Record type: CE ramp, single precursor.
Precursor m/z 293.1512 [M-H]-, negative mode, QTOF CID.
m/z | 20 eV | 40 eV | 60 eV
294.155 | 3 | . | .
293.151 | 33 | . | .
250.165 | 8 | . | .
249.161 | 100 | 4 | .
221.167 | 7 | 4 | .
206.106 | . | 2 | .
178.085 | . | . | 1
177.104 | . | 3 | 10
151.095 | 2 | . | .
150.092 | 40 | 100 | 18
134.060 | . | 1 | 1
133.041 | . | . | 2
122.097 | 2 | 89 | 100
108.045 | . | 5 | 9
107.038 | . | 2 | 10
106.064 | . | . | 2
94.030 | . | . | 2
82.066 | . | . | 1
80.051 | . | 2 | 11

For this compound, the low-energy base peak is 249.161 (C14H21N2O2-) and the high-energy base peak is 122.097 (C8H12N-).
FRAGMENTS	249.161 C14H21N2O2-; 150.092 C9H12NO-; 122.097 C8H12N-; 80.051 C5H6N-
FORMULA	C15H22N2O4
SMILES	CC(C)Cc1cc(C(=O)NC(C(=O)O)C(C)C)cc(O)n1
